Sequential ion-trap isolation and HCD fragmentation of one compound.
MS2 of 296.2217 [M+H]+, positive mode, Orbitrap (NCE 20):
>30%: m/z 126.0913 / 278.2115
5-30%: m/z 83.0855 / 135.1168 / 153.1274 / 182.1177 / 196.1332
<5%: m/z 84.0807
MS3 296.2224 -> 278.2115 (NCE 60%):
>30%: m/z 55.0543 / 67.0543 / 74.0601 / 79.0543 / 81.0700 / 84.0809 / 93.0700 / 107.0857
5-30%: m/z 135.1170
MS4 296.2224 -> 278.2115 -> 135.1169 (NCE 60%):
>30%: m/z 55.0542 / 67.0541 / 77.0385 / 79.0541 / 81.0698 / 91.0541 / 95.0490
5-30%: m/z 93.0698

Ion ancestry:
C17H30NO3+ -(H2O)-> C17H28NO2+ -(C7H13NO2)-> C10H15+
- Give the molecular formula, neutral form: C17H29NO3
- Structure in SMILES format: CC(O)(CC(=O)NC1CCOC2(CCCCC2)C1)C1CC1
